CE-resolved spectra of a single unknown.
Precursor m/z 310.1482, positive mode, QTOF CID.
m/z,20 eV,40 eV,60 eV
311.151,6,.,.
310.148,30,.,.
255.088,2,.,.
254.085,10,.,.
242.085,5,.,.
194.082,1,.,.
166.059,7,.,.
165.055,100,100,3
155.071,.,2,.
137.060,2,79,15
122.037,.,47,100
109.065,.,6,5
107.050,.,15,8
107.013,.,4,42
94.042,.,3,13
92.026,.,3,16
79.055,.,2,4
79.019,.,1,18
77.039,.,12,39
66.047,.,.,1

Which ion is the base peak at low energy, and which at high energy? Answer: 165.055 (C9H9O3+) and 122.037 (C7H6O2+), respectively.
Which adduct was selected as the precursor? [M+H]+
Fragment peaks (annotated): 254.085 C12H16NO3S+; 165.055 C9H9O3+; 137.060 C8H9O2+; 122.037 C7H6O2+; 107.050 C7H7O+; 94.042 C6H6O+; 92.026 C6H4O+; 79.019 C5H3O+
Which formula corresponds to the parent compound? C16H23NO3S
Identify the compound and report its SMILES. COc1cc(OC)cc(C(=O)N2CCSC(C)(C)CC2)c1
